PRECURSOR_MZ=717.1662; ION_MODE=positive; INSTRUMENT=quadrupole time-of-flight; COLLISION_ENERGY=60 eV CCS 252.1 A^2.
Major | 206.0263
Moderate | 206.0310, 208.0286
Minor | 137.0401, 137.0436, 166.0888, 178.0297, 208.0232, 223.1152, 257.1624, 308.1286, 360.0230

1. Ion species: [2M+H]+
2. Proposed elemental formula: C18H18N2O2S2
3. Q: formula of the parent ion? C36H37N4O4S4+
4. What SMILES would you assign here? O=C1CCSc2ccc(C(=O)N3CCCC3c3cccs3)cc2N1
